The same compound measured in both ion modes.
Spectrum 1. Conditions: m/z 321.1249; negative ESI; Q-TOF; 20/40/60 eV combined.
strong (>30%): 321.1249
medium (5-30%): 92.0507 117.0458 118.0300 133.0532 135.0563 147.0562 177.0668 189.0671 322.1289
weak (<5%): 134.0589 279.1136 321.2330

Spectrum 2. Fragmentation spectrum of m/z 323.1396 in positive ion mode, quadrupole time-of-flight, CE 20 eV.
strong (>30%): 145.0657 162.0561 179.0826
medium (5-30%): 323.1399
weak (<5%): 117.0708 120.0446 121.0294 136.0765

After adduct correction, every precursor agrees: 322.1322 from 321.1249 as [M-H]-, 322.1323 from 323.1396 as [M+H]+.
Top-ranked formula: C19H18N2O3. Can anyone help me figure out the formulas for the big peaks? from the [M+H]+ precursor, 179.0826 C9H11N2O2+; 162.0561 C9H8NO2+; 145.0657 C10H9O+; 136.0765 C8H10NO+; 120.0446 C7H6NO+. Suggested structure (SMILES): c12ccccc1oc(CCNC(=O)c1ccc(NC(C)=O)cc1)c2.
